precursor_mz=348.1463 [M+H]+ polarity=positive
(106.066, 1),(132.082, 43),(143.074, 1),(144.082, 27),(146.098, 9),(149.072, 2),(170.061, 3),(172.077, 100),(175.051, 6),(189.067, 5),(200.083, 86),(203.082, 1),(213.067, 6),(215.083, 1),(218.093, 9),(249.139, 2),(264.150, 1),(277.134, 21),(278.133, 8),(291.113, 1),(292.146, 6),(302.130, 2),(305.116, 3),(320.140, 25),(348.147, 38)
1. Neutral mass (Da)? 347.1382
2. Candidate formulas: C14H20F3N5S (-0.4 ppm), C19H17N5O2 (+2.3 ppm), C17H22N3O3P (-2.5 ppm), C11H24F2N3O5P (-9.0 ppm); 63 CHNOPSFCl formulas within 10 ppm
3. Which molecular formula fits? C19H17N5O2
4. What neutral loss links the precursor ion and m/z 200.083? C8H8N2O
5. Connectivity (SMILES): Cc1ccc(-n2nnc(C(=O)Nc3ccc4c(c3)C(=O)NC4)c2C)cc1
6. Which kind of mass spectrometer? Bruker timsTOF Pro 2
7. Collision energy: 20 eV
8. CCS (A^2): 196.4
